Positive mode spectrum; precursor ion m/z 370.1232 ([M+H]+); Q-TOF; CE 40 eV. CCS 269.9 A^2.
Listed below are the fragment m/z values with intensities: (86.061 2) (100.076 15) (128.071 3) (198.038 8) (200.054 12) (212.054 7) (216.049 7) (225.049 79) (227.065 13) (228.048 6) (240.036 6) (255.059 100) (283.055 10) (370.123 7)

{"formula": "C19H19N3O3S", "groups": "amide; benzene ring; morpholine; thiophene; pyrimidine", "smiles": "Cc1ccc(-c2csc3ncnc(OCC(=O)N4CCOCC4)c23)cc1"}
